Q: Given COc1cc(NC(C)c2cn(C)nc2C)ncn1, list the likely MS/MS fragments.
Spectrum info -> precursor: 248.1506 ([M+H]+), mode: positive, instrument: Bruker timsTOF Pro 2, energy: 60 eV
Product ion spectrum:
|Peak m/z|Rel. Int.|
|-----|-----|
|67.0298|33|
|67.0427|15|
|68.0141|10|
|69.0454|5|
|77.0391|9|
|80.0500|34|
|81.0582|16|
|82.0651|29|
|83.0486|22|
|84.0320|17|
|93.0443|6|
|94.0654|8|
|95.0614|9|
|97.0764|18|
|99.0558|36|
|107.0610|32|
|108.0683|24|
|111.0430|19|
|123.0921|100|
|126.0667|20|
Ion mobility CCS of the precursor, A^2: 156.4
